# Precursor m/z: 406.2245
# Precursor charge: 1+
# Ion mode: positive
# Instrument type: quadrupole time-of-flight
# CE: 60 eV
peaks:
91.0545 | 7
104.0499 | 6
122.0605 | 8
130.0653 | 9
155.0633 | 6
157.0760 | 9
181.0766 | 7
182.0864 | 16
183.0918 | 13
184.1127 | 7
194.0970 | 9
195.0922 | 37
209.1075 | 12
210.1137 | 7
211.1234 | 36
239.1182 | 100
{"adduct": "[M+H]+", "neutral_mass": "405.2165", "fragments": "239.1182 C15H15N2O+; 211.1234 C14H15N2+; 209.1075 C14H13N2+; 195.0922 C13H11N2+; 183.0918 C12H11N2+", "formula": "C23H27N5O2", "smiles": "Cc1noc(C2CCCN(C(=O)c3nn(-c4ccccc4)c4c3CCCCC4)C2)n1", "name": "3-(3-methyl-1,2,4-oxadiazol-5-yl)-1-{1-phenyl-1H,4H,5H,6H,7H,8H-cyclohepta[c]pyrazole-3-carbonyl}piperidine"}
